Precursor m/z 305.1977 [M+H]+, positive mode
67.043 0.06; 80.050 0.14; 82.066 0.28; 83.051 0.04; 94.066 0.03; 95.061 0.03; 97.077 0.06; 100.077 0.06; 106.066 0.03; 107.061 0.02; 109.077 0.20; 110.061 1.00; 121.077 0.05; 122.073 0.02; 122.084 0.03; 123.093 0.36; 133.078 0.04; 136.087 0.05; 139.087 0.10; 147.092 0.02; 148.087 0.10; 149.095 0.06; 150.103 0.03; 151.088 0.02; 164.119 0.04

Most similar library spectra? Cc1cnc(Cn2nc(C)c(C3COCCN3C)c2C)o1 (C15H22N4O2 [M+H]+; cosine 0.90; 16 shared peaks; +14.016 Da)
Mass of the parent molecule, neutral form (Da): 304.1899
Which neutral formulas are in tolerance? C9H24N10S (-0.6 ppm), C16H24N4O2 (+1.6 ppm), C13H25FN4O3 (-2.1 ppm), C14H29N2O3P (-3.8 ppm), C11H25ClN8 (+4.4 ppm); 12 CHNOPSFCl formulas within 10 ppm
Which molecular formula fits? C16H24N4O2
Peak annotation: 123.093 C7H11N2+; 110.061 C6H8NO+; 82.066 C5H8N+
What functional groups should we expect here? tertiary amine; morpholine; pyrazole
Which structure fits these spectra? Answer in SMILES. CCc1cnc(Cn2nc(C)c(C3COCCN3C)c2C)o1
Instrument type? Bruker timsTOF Pro 2
Which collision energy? 60 eV
CCS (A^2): 177.4
